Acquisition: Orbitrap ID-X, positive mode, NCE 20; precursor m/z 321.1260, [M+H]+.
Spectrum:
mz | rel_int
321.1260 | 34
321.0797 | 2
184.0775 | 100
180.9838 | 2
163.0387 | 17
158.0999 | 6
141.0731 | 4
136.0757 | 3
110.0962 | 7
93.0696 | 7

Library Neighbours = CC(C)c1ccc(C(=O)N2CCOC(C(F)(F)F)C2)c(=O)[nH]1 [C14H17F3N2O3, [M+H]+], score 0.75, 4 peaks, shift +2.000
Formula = C16H20N2O3S
Smiles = CSC1CC2CCC(C1)N2C(=O)Nc1ccc2c(c1)OCO2
